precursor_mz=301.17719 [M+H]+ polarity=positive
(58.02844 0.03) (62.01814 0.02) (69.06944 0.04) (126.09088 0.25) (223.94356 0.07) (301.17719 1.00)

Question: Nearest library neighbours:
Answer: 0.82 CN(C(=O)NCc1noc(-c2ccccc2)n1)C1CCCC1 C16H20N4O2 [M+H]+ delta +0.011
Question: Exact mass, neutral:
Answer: 300.1699
Question: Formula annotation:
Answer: C15H20N6O
Question: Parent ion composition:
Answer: C15H21N6O+
Question: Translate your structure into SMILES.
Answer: Cc1cc(NCC2CCC(c3ncn[nH]3)O2)nc(C2CC2)n1
Question: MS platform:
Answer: Orbitrap ID-X
Question: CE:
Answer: NCE 20%
